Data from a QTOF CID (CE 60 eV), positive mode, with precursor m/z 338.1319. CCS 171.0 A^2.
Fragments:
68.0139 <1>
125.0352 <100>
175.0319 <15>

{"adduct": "[M+H]+", "formula": "C16H17F2N3O3", "smiles": "Cn1nc(C(=O)N2CC(C)(C)Oc3ccccc32)cc1OC(F)F"}
